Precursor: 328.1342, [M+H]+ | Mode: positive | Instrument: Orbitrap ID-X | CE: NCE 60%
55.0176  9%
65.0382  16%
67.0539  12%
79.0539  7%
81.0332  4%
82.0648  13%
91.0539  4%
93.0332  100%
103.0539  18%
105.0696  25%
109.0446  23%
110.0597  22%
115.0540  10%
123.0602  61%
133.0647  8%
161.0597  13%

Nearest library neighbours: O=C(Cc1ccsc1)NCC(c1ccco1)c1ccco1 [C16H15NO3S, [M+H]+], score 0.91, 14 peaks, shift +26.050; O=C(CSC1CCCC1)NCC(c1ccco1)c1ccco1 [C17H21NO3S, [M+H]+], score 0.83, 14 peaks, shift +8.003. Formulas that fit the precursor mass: C19H18FNO3 (-0.5 ppm), C9H16F3N7O3 (+0.8 ppm), C7H18F5N7S (+1.4 ppm), C10H21N3O9 (-2.6 ppm), C12H24ClFN3O2P (-2.9 ppm); 25 CHNOPSFCl formulas within 5 ppm. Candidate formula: C19H18FNO3. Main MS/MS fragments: 123.0602 C8H8F+; 105.0696 C8H9+; 93.0332 C6H5O+. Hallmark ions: 109.0446 = fluorobenzyl. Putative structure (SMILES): O=C(CCc1ccccc1F)NCC(c1ccco1)c1ccco1.
